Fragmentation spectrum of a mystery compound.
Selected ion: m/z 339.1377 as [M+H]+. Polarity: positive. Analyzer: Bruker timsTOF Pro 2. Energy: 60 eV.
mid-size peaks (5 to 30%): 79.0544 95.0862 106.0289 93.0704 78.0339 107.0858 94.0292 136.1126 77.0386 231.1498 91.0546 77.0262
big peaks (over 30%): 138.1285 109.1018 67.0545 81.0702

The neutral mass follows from [M+H]+ as 339.1377 - 1.0073 = 338.1304 Da.
Elemental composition C16H22N2O4S (+1.2 ppm, RDBE 7), picked from 65 formulas within 10 ppm.
Peak-by-peak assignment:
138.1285 C9H16N+, loss of C7H7NO4S
109.1018 C8H13+, loss of C8H10N2O4S
106.0289 C6H4NO+, loss of C10H19NO3S
95.0862 C7H11+, loss of C9H12N2O4S
81.0702 C6H9+, loss of C10H14N2O4S
79.0544 C6H7+, loss of C10H16N2O4S
67.0545 C5H7+, loss of C11H16N2O4S
Proposed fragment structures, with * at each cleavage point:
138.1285 *N1CCC2(CCCCC2)C1
106.0289 *C(=O)c1ccc(*)cn1
81.0702 *C1(*)CCCCC1
79.0544 *C1(*)CCCCC1
Conclusion: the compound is COC(=O)c1ccc(S(=O)(=O)N2CCC3(CCCCC3)C2)cn1, formula C16H22N2O4S.
